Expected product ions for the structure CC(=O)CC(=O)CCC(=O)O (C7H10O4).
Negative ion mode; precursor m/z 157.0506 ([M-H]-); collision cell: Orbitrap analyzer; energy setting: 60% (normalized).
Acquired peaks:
strong (>30%): 41.0028 57.0341 71.0497
medium (5-30%): 55.0185 97.0290
weak (<5%): 43.0186 69.0342 95.0498 99.0082
